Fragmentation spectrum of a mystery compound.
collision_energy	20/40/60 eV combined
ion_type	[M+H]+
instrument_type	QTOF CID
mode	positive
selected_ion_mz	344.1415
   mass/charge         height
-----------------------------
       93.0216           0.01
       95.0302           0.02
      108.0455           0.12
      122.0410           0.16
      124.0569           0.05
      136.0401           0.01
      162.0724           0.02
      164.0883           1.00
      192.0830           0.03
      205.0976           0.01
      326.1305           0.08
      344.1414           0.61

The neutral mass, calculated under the [M+H]+ assumption, is 344.1415 - 1.0073 = 343.1342 Da.
59 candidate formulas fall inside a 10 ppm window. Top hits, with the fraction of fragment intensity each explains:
C11H18FN9OS +0.9 ppm, 100%
C18H18FN3O3 +2.9 ppm, 100%
C13H19ClFN7O +5.4 ppm, 100%
C12H19FN7O2P +5.9 ppm, 100%
Result: C18H18FN3O3 (+2.9 ppm, RDBE 11). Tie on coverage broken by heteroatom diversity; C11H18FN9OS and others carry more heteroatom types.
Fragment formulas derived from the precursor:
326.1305 C18H17FN3O2+, loss of water (H2O)
164.0883 C10H11FN+, loss of C8H8N2O3
124.0569 C7H7FN+, loss of C11H12N2O3
122.0410 C7H5FN+, loss of C11H14N2O3
Possible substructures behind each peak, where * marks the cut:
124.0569 *CN(*)c1ccccc1F
122.0410 *CN(*)c1ccccc1F
Correct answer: COc1ccnc(C(=O)NC2CCCN(c3ccccc3F)C2=O)c1 with formula C18H18FN3O3
